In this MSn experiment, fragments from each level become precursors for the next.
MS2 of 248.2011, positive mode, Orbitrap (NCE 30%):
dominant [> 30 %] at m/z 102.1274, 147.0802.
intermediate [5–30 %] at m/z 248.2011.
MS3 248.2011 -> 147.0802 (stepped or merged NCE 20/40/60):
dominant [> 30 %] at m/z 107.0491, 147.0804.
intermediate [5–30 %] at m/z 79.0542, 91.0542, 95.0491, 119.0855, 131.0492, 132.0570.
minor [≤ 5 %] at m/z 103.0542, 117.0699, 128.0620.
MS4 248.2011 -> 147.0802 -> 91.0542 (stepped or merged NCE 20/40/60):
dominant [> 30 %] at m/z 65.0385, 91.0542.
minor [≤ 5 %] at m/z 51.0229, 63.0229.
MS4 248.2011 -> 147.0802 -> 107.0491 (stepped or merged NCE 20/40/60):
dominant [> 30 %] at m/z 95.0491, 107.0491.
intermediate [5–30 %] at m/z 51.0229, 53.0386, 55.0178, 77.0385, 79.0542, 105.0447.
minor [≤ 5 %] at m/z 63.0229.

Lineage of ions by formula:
C16H26NO+ -(C6H15N)-> C10H11O+ -(C3H4O)-> C7H7+
C16H26NO+ -(C6H15N)-> C10H11O+ -(C3H4)-> C7H7O+
PRECURSOR_TYPE: [M+H]+. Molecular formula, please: C16H25NO. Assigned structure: CCCN(CCC)C1CCc2cccc(O)c2C1. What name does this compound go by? 8-OH-Dpat.
